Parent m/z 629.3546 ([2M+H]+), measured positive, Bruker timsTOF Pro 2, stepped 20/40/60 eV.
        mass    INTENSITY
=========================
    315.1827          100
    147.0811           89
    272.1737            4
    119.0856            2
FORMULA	C17H22N4O2
PRECURSOR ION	C34H45N8O4+
SMILES	c1cc(C(C)C)ccc1C(=O)N1CCC(c2nnc(N)o2)CC1
